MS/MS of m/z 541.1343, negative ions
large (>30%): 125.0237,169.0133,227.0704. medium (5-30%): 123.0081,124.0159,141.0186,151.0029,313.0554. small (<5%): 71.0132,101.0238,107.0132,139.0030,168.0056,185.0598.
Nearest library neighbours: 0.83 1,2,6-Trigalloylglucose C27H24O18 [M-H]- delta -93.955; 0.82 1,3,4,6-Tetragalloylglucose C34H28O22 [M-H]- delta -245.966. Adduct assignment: [M-H]-. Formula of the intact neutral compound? C27H26O12. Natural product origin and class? Shikimates and Phenylpropanoids > Stilbenoids > Monomeric stilbenes. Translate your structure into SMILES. c1c(O)cc(O)cc1C=Cc1ccc(OC2OC(COC(=O)c3cc(O)c(O)c(O)c3)C(O)C(O)C2O)cc1. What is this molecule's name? Resveratrol 4'-(6-galloylglucoside). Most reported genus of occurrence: Rheum. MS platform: Orbitrap ID-X. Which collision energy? NCE 60.
